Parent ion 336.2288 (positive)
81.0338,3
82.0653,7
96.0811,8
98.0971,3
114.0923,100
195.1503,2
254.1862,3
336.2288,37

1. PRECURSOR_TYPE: [M+H]+
2. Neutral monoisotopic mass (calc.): 335.2209
3. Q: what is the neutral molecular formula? C18H29N3O3
4. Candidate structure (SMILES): COC1CC(C(=O)N(Cc2ccco2)C2CCN(C)CC2)N(C)C1
5. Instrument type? Bruker timsTOF Pro 2
6. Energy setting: 20 eV
7. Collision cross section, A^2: 180.6
